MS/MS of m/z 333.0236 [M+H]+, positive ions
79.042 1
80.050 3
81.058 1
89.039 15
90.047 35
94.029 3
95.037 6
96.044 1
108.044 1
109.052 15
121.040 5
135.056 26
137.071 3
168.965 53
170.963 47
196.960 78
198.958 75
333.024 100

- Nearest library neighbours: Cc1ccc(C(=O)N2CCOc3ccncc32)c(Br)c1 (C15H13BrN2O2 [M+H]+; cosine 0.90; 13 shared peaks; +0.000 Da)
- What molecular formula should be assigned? C15H13BrN2O2
- Calculated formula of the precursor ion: C15H14BrN2O2+
- What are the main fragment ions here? 196.960 C8H6BrO+, 168.965 C7H6Br+, 90.047 C7H6+
- Can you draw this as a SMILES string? Cc1cc(Br)cc(C(=O)N2CCOc3ccncc32)c1
- MS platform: Bruker timsTOF Pro 2
- Collision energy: stepped 20/40/60 eV
- Collision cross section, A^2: 171.5
